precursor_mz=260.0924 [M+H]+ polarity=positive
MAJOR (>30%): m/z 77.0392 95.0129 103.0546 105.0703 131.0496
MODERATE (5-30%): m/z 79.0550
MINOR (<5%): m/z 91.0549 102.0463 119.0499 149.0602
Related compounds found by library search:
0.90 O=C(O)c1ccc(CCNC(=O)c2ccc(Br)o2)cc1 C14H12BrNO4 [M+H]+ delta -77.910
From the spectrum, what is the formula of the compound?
C14H13NO4
Fragment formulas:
131.0496 C9H7O+; 105.0703 C8H9+; 103.0546 C8H7+; 95.0129 C5H3O2+; 77.0392 C6H5+
Telltale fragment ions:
91.0549 = benzyl/tropylium, 77.0392 = phenyl
Which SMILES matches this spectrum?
O=C(O)c1ccc(CCNC(=O)c2ccoc2)cc1
Which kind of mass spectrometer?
Bruker timsTOF Pro 2
Energy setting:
40 eV
CCS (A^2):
159.7
